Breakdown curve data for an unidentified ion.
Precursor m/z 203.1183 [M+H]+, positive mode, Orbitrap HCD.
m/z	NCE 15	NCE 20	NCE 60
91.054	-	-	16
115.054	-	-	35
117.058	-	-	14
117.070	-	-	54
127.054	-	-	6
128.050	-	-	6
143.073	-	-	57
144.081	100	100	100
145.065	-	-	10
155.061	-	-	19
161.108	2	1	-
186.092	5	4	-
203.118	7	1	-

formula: C12H14N2O
class: Indoles and derivatives / Indoles
smiles: CC(=O)NCCc1c[nH]c2ccccc12
name: N-Acetyltryptamine
reported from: Streptomyces xanthophaeus, Streptomyces djakartensis
